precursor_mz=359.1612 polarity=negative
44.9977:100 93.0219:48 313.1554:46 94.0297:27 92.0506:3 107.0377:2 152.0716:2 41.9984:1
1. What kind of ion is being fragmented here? [M+HCOO]-
2. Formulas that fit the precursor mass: C18H22N2O3 (-0.1 ppm), C8H20F2N8O3 (+1.1 ppm), C10H26N4O5S (+1.9 ppm), C11H28ClN4O2P (-2.7 ppm), C12H23N6O2P (+3.1 ppm); 17 CHNOPSFCl formulas within 5 ppm
3. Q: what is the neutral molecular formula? C18H22N2O3
4. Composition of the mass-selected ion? C19H23N2O5-
5. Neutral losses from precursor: CH2O2 (formic acid from the adduct) to 313.1554
6. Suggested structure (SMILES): COCCOc1cc(C(=O)NCCCc2ccccc2)ccn1
7. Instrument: Orbitrap ID-X, MSn scans merged into one pseudo-MS2
8. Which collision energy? NCE 15/20/40/60 merged
